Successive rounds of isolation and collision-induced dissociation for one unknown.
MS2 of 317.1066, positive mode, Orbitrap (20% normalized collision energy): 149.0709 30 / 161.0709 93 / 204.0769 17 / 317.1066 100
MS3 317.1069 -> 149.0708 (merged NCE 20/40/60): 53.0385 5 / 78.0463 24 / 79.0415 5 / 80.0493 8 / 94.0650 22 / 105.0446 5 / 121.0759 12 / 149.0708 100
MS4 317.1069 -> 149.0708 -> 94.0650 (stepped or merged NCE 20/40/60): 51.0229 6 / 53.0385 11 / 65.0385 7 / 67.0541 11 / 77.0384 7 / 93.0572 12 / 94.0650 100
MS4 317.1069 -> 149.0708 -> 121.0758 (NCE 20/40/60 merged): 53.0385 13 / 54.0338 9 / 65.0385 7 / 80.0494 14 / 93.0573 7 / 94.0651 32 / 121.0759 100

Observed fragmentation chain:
C15H17N4O2S+ -(C7H8N2OS)-> C8H9N2O+ -(C2HNO)-> C6H8N+
C15H17N4O2S+ -(C7H8N2OS)-> C8H9N2O+ -(CO)-> C7H9N2+
Ion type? [M+H]+. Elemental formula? C15H16N4O2S. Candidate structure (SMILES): Cn1nccc1-c1ccc(CNC(=O)NCc2cccs2)o1.
